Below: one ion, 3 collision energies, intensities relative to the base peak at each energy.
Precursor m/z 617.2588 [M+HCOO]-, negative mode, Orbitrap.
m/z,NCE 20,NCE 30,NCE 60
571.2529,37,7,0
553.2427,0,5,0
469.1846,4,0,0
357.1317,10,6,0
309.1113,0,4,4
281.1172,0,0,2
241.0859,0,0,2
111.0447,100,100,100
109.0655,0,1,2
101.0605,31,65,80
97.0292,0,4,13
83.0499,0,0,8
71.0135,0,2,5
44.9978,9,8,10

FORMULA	C31H40O10
CLASS	Prenol lipids / Triterpenoids
SMILES	CCC(C)C(=O)OC1CC(O)C23C4OCC5(C(O)CC2C1(C)C(O)O4)C3C(=O)CC1(C)C(c2ccoc2)CC2OC215
